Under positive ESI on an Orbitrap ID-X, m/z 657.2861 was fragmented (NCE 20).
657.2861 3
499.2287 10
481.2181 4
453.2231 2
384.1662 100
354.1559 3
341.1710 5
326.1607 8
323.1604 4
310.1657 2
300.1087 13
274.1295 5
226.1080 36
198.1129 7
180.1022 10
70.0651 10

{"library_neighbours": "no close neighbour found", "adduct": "[M+H]+", "neutral_mass": "656.2793", "formula": "C30H44N2O14", "groups": "ester, amide, pyrrolidine", "smiles": "C(OC(=O)OC1CCOCC1)OC(=O)C1CCCN1C(=O)CCCCC(=O)N1CCCC1C(=O)OCOC(=O)OC1CCOCC1", "name": "amyloid P-IN-1"}
